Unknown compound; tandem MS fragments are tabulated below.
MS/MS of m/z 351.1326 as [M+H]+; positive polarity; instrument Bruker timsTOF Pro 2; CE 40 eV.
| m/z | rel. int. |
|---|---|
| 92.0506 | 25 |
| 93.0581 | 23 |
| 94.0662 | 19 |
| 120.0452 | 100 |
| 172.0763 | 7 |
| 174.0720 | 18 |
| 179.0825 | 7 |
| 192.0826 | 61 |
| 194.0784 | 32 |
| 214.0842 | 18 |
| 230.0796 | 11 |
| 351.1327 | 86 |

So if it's [M+H]+, the molecule itself is 351.1326 - 1.0073 = 350.1253 Da.
Accurate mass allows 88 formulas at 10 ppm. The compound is C18H17F3N2O2 (+3.2 ppm, 10 rings plus double bonds).
Assign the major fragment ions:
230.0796 C11H11F3NO+, loss of C7H7NO
214.0842 C11H11F3N+, loss of C7H7NO2
179.0825 C9H11N2O2+, loss of C9H7F3
Fragment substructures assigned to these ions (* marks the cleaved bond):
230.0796 *N1CC(O)CC1c1ccccc1C(F)(F)F
214.0842 *C1CC(c2ccccc2C(F)(F)F)N(*)C1
179.0825 *C(O)CN(*)C(=O)Cc1cccnc1
Result: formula C18H17F3N2O2, SMILES N1(C(=O)Cc2cccnc2)CC(O)CC1c1ccccc1C(F)(F)F
